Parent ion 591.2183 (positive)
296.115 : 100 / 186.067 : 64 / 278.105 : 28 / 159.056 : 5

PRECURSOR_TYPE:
[2M+H]+
Q: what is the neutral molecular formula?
C15H13N5O2
Q: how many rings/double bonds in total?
12
Translate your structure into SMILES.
c1cc(C(=O)Nc2cnccc2O)cc(C)c1-n1cncn1
Instrument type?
Bruker timsTOF Pro 2
Collision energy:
20/40/60 eV combined
CCS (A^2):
243.0
